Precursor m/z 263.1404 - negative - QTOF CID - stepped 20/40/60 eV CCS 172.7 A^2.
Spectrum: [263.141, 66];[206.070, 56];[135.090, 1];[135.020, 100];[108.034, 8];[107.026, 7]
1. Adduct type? [M-H]-
2. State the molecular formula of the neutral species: C14H20N2O3
3. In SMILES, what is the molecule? CC(C)COc1ccc(NC(=O)C2CCOC2)cn1
4. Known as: N-[6-(2-methylpropoxy)pyridin-3-yl]oxolane-3-carboxamide
